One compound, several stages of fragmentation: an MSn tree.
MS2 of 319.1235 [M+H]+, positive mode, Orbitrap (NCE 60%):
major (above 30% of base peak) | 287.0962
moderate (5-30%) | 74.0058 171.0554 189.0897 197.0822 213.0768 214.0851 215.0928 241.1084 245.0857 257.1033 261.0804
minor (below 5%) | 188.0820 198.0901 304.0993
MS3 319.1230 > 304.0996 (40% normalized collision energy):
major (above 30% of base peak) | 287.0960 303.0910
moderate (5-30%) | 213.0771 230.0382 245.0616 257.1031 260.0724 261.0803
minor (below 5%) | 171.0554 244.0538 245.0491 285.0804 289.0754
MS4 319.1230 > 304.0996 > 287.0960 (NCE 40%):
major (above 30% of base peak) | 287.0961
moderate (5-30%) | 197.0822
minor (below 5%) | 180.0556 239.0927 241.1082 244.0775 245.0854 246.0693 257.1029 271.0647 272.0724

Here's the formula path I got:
C15H19N4O2S+ -(CH3)-> C14H16N4O2S+ -(HO)-> C14H15N4OS+
Deduce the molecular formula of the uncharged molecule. C15H18N4O2S. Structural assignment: COc1ccc(NC(C)=O)cc1Nc1nc(SC)ncc1C.
